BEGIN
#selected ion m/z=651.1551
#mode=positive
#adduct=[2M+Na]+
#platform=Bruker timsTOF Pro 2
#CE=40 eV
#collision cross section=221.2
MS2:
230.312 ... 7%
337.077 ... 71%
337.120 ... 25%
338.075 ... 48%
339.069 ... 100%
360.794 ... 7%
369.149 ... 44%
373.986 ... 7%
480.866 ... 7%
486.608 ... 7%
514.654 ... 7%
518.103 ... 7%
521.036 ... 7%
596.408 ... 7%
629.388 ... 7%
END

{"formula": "C15H14N4O2S", "rdbe": "11"}
